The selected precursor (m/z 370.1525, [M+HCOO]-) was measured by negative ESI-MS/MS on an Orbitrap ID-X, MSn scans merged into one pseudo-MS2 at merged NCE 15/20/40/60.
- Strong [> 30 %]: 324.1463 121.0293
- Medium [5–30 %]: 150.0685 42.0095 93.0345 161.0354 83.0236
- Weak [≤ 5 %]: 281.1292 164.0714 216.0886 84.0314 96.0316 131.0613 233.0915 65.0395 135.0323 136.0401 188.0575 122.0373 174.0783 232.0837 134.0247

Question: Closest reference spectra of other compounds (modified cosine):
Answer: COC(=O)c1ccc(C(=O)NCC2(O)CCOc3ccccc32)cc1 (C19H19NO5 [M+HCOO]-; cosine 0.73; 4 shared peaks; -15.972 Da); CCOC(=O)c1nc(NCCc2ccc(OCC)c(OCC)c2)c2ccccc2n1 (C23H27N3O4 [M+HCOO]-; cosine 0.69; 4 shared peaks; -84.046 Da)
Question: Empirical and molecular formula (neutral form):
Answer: C17H19N5O2
Question: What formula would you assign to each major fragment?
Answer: 324.1463 C17H18N5O2-; 216.0886 C10H10N5O-; 164.0714 C9H10NO2-; 150.0685 C9H10O2-; 96.0316 C2H2N5-; 84.0314 CH2N5-; 83.0236 CHN5-
Question: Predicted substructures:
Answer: benzene ring
Question: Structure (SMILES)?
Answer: CCOc1cccc(CNc2nn[nH]n2)c1OCc1ccccc1
